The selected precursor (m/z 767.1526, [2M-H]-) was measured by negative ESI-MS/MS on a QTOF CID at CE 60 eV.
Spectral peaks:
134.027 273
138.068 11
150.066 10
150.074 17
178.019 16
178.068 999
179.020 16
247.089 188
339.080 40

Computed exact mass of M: 384.0791
Provide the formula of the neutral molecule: C16H17FN2O6S
Formula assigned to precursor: C32H33F2N4O12S2-
Connectivity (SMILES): O=C(O)C1CS(=O)(=O)CCN1C(=O)C1CCN(c2ccc(F)cc2)C1=O
